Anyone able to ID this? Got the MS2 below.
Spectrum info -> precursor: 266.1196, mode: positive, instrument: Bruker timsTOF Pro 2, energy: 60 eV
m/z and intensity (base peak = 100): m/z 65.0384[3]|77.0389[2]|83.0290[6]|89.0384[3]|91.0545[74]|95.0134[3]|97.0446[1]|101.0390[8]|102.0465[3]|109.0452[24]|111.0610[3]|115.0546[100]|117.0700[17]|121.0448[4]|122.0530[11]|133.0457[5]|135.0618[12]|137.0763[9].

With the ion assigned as [M+H]+, the free molecule has mass 266.1196 - 1.0073 = 265.1123.
Considering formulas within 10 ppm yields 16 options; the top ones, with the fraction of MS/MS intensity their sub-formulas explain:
C14H16FNO3 +3.4 ppm, 100%
C12H13F2N5 -6.0 ppm, 99%
C7H13F2N7O2 +9.2 ppm, 99%
The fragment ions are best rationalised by C14H16FNO3 (delta +3.4 ppm, RDBE 7).
Consistent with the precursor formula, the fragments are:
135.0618 C9H8F+, loss of C5H9NO3
117.0700 C9H9+, loss of C5H8FNO3
115.0546 C9H7+, loss of C5H10FNO3
109.0452 C7H6F+, loss of C7H11NO3; fluorobenzyl
91.0545 C7H7+, loss of C7H10FNO3; benzyl/tropylium
The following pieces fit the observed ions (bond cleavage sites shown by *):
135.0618 *CCc1ccc(F)cc1C
117.0700 *CCc1ccc(*)cc1C
115.0546 *CCc1ccc(*)cc1C
109.0452 *c1ccc(F)cc1C
Thus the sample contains 1-{[2-(4-fluoro-2-methylphenyl)ethyl]carbamoyl}cyclopropane-1-carboxylic acid (C14H16FNO3), drawn as Cc1cc(F)ccc1CCNC(=O)C1(C(=O)O)CC1.
